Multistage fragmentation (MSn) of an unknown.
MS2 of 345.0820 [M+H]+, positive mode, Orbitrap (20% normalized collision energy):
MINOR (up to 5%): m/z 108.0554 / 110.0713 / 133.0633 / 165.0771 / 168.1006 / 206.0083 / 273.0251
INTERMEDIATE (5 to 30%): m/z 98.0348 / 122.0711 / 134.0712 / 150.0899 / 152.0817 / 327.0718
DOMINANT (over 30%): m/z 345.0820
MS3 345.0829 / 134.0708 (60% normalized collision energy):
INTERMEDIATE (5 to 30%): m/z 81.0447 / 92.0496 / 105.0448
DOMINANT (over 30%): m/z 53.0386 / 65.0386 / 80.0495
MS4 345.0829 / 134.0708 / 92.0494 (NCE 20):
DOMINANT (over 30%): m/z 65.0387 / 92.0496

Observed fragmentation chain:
C13H15F2N4O3S+, minus C6H7F2NO3S gives C7H8N3+, minus CH2N2 gives C6H6N+
FORMULA: C13H14F2N4O3S
SMILES: O=S(=O)(NCC1CCC(c2ncn[nH]2)O1)c1ccc(F)cc1F
